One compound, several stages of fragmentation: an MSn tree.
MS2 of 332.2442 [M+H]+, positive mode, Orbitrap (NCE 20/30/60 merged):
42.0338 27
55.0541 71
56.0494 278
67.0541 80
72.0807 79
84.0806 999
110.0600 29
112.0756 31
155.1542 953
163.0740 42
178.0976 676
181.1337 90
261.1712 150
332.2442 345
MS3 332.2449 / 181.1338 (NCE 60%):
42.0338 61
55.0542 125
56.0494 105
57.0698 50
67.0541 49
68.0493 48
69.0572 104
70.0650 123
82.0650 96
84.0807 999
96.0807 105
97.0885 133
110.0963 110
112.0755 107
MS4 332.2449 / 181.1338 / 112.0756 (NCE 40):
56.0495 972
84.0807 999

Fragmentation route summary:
C18H30N5O+, minus C8H13N3 gives C10H17N2O+, minus C4H7N gives C6H10NO+
FORMULA	C18H29N5O
SMILES	CC(C)(C)c1ncc(NC(=O)N2CCCC(N3CCCC3)C2)cn1
